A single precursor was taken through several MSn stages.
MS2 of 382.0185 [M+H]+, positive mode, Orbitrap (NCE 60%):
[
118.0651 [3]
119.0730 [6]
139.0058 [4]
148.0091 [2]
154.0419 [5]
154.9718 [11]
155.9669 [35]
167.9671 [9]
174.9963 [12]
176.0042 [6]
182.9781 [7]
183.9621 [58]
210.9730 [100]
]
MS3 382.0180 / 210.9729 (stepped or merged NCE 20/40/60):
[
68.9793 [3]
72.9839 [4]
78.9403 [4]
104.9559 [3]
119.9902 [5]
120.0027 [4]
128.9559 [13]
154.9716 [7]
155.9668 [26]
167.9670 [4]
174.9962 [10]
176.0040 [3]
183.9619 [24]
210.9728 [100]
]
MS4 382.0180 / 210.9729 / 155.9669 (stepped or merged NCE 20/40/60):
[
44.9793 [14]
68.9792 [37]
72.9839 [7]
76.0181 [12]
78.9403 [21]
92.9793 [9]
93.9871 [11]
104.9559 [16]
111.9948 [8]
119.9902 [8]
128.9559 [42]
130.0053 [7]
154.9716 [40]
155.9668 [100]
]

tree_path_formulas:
C16H14Cl2N3O2S+, minus C8H10ClNO gives C8H4ClN2OS+, minus C2HNO gives C6H3ClNS+
State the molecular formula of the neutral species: C16H13Cl2N3O2S. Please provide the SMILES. Clc1ccc(-c2[nH]ncc2C(=O)NCC(O)c2cccc(Cl)c2)s1.
